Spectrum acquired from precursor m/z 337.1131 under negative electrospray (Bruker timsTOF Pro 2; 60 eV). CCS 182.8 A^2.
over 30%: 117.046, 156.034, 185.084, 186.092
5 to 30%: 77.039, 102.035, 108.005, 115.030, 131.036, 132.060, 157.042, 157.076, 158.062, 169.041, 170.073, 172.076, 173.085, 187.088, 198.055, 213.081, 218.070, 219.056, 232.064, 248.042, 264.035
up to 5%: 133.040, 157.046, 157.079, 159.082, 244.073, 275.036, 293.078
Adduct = [M-H]-
Formula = C18H18N4OS
Name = N-[2-(3-ethyl-1H-1,2,4-triazol-5-yl)phenyl]-2-(methylsulfanyl)benzamide
Smiles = n1[nH]c(-c2ccccc2NC(=O)c2ccccc2SC)nc1CC
